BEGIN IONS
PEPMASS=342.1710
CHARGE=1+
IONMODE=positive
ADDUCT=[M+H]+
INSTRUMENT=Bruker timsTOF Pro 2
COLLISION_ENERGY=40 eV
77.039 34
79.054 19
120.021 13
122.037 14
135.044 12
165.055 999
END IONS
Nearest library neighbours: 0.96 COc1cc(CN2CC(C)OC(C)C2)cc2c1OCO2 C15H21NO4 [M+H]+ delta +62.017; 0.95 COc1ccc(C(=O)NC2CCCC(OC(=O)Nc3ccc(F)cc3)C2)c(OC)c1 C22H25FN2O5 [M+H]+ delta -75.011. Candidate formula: C20H23NO4. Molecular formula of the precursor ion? C20H24NO4+. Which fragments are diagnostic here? 77.039 = phenyl. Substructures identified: methoxy, secondary amine, benzene ring. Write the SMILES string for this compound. COc1cc(CNCC2CCOC2c2ccccc2)cc2c1OCO2.
